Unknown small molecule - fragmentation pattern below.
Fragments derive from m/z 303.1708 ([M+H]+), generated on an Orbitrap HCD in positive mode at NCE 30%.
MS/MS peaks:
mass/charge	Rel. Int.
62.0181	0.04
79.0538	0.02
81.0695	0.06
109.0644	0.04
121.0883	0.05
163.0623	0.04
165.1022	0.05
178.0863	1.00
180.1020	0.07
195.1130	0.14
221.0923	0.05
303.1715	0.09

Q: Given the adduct [M+H]+, what is the neutral mass? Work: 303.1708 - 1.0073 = 302.1635 Da.
Entry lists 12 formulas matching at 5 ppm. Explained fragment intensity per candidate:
C10H22N8OS -0.7 ppm, 97%
C8H24FN6O3P +1.2 ppm, 87%
C17H22N2O3 +1.6 ppm, 97%
C12H23ClN6O +4.4 ppm, 95%
Tie-break: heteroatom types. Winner C17H22N2O3 (+1.6 ppm, RDBE 8); runner-up C10H22N8OS needs more element kinds.
Fragment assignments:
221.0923 C11H13N2O3+, loss of C6H10
195.1130 C10H15N2O2+, loss of C7H8O
180.1020 C10H14NO2+, loss of C7H9NO
178.0863 C10H12NO2+, loss of C7H11NO
165.1022 C9H13N2O+, loss of C8H10O2
121.0883 C8H11N+, loss of C9H12NO3
81.0695 C6H9+, loss of C11H14N2O3
Interpreted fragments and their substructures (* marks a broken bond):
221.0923 *C(=O)NN=C(C)c1ccc(OC)cc1OC
195.1130 *NN=C(C)c1ccc(OC)cc1OC
180.1020 *N=C(C)c1ccc(OC)cc1OC
178.0863 *N=C(C)c1ccc(OC)cc1OC
Everything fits COc1ccc(C(C)=NNC(=O)C2CC23CCC3)c(OC)c1, a C17H22N2O3 molecule.
